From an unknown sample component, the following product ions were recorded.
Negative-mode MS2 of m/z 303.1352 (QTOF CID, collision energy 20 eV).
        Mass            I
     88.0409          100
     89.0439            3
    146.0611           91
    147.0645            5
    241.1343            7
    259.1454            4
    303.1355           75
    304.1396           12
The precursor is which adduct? [M-H]-. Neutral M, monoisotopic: 304.1423. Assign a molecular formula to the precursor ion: C16H19N2O4-. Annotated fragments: 259.1454 C15H19N2O2-, 241.1343 C15H17N2O-, 146.0611 C9H8NO-, 88.0409 C3H6NO2-. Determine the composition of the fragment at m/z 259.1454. C15H19N2O2-. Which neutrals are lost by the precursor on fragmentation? CO2 (carbon dioxide) to 259.1454. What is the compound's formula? C16H20N2O4. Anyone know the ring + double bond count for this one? 8. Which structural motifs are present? carboxylic acid; amide; lactam; benzene ring. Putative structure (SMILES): C(=O)(CCCN1C(=O)CCc2ccccc21)N(C)CC(=O)O.
